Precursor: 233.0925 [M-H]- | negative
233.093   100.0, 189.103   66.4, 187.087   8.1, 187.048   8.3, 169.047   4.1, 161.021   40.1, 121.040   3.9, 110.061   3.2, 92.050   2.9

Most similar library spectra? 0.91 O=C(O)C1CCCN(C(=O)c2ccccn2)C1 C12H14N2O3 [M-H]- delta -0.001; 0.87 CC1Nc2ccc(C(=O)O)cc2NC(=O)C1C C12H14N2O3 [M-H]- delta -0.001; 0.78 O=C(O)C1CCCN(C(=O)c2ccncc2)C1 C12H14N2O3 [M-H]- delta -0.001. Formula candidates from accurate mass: C7H14F4N2O2 (+2.7 ppm), C12H14N2O3 (-2.8 ppm), C12H17ClF2 (+4.7 ppm); 6 CHNOPSFCl formulas within 5 ppm. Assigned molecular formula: C12H14N2O3. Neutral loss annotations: CO2 (carbon dioxide) to 189.103, CH2O2 (formic acid (or H2O + CO)) to 187.087. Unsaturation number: 7. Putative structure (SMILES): O=C(O)C1CCN(C(=O)c2cccnc2)CC1. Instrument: Orbitrap ID-X. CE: merged NCE 20/30/60.
